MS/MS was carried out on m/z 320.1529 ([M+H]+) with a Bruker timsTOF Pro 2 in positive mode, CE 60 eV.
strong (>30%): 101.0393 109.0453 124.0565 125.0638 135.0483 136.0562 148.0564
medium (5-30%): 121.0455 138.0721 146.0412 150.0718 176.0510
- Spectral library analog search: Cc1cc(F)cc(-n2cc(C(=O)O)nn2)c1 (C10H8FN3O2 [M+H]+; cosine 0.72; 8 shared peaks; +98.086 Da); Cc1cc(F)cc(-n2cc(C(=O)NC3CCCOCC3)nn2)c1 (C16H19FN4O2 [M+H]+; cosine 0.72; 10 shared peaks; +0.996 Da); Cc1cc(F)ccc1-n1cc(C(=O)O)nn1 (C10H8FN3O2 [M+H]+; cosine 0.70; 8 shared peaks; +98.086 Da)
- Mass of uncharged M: 319.1445
- Which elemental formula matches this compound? C15H18FN5O2
- Peaks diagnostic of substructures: 109.0453 = fluorobenzyl
- Structure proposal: Cc1cc(F)ccc1-n1cc(C(=O)NCC2CNCCO2)nn1
- Molecule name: 1-(4-fluoro-2-methylphenyl)-N-[(morpholin-2-yl)methyl]-1H-1,2,3-triazole-4-carboxamide
